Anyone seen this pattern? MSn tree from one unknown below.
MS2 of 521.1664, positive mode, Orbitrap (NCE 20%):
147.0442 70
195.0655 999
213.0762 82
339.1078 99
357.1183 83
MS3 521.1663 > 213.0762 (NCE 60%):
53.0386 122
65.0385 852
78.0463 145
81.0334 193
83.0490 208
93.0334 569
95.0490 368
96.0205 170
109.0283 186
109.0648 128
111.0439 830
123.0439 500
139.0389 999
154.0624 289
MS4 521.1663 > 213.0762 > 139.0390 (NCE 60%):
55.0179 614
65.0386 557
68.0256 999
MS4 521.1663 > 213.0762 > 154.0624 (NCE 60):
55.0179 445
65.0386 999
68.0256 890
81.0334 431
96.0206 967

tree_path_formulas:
C25H29O12+ -(C15H16O7)-> C10H13O5+ -(C2H3O2)-> C8H10O3+
Precursor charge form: [M+H]+. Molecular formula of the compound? C25H28O12. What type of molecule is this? Tannins / Hydrolyzable tannins. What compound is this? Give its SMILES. COc1cc(C(=O)OCC2OC(Oc3ccccc3C=CC(=O)O)C(O)C(O)C2O)cc(OC)c1OC.
